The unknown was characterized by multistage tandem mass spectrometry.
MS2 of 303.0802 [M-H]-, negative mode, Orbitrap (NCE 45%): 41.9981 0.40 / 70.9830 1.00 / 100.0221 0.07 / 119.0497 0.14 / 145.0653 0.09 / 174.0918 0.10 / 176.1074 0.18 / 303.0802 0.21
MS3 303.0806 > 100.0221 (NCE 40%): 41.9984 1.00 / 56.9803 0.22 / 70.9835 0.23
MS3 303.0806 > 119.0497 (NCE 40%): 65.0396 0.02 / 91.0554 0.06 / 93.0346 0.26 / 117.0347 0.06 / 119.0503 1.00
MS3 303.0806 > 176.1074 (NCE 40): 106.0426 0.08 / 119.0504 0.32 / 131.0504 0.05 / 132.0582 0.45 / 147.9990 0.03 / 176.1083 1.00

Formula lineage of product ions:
C15H15N2O3S- -(C7H8N2O2S)-> C8H7O-
C15H15N2O3S- -(C4HNO2S)-> C11H14NO-
FORMULA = C15H16N2O3S
SMILES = O=C(c1csc(=O)[nH]1)N1CCC(c2ccc(O)cc2)CC1
